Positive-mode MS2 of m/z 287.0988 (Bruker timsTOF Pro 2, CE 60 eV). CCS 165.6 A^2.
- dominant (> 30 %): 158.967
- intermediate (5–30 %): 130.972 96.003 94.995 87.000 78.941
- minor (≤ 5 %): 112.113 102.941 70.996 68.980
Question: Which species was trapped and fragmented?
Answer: [M+H]+
Question: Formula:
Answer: C13H19ClN2OS
Question: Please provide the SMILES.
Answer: Cc1csc(C(=O)N2CCCC(CCN)C2)c1Cl
